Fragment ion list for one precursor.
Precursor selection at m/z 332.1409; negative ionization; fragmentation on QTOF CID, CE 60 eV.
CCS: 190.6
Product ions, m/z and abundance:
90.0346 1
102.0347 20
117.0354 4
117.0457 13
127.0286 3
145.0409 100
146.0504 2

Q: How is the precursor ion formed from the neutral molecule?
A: [M-H]-
Q: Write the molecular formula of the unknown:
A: C20H19N3O2
Q: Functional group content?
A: amide, benzene ring
Q: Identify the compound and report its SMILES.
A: CC1(C)CC(NC(=O)c2n[nH]c(=O)c3ccccc23)c2ccccc21
Q: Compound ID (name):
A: N-(3,3-dimethyl-2,3-dihydro-1H-inden-1-yl)-4-oxo-3,4-dihydrophthalazine-1-carboxamide
